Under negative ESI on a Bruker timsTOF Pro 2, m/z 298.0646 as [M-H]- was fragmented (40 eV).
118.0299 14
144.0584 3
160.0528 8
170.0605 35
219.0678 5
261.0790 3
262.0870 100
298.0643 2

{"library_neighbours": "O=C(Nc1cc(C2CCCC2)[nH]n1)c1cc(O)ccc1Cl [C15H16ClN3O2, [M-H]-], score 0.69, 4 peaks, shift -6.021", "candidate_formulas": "C17H14ClNO2 (+1.9 ppm), C15H13N3O2S (-3.2 ppm), C14H18ClNO2S (-9.4 ppm); 49 CHNOPSFCl formulas within 10 ppm", "formula": "C17H14ClNO2", "fragments": "262.0870 C17H12NO2-; 219.0678 C15H9NO-; 118.0299 C7H4NO-", "neutral_losses": "ClH (hydrogen chloride) to 262.0870", "groups": "phenol, benzene ring", "smiles": "o1c(C(Cl)=Cc2cc(C)c(O)c(C)c2)nc2ccccc12"}
